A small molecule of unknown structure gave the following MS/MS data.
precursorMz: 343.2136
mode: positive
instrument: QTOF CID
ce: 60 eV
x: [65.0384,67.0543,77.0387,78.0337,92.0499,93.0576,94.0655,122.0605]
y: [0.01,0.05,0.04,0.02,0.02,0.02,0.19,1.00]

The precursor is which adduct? [M+H]+
From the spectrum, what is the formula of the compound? C19H26N4O2
What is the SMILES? Cc1ccc(C(=O)NCCN(C(=O)c2ccc(C)n2C)C2CC2)n1C
Name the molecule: N-cyclopropyl-N-{2-[(1,5-dimethyl-1H-pyrrol-2-yl)formamido]ethyl}-1,5-dimethyl-1H-pyrrole-2-carboxamide
